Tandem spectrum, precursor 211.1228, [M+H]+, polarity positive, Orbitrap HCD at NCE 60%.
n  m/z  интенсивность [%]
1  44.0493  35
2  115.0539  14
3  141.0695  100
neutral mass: 210.1157
candidate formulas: C14H14N2 (-0.8 ppm), C6H18N4O2S (+2.3 ppm)
formula: C14H14N2
fragments: 141.0695 C11H9+, 44.0493 C2H6N+
class: Naphthalenes
smiles: c1ccc2c(CC3=NCCN3)cccc2c1
name: naphazoline
